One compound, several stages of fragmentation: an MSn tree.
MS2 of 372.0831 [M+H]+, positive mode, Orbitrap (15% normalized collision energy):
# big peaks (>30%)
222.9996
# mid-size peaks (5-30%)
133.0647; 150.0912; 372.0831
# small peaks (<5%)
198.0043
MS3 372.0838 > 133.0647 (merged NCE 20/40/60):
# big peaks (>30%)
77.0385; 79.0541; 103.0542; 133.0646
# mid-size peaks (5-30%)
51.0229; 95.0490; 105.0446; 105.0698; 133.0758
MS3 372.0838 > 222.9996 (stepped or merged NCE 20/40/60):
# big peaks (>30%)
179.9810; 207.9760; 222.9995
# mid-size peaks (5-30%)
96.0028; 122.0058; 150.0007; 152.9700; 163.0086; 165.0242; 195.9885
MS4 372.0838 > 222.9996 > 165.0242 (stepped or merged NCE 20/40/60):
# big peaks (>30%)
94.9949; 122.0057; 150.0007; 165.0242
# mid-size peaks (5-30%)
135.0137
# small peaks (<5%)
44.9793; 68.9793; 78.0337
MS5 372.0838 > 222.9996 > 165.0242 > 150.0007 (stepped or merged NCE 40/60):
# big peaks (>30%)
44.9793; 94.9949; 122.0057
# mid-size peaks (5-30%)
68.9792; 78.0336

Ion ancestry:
C18H18N3O2S2+ -(C9H9N3OS2)-> C9H9O+
C18H18N3O2S2+ -(C9H11NO)-> C9H7N2OS2+ -(CNS)-> C8H7NOS+ -(CH3)-> C7H4NOS+
formula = C18H17N3O2S2
smiles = CCc1ccc(C(=O)NC(=S)Nc2nc3ccc(OC)cc3s2)cc1
